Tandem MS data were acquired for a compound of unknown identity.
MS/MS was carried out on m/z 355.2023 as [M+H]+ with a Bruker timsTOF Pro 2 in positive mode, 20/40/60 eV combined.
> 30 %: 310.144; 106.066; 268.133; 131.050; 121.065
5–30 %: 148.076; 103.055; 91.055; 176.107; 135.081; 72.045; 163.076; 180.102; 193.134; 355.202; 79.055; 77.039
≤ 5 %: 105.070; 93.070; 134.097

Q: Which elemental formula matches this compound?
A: C21H26N2O3
Q: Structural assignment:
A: O(C)c1ccccc1CCC(=O)NC(CC(=O)N(C)C)c1ccccc1
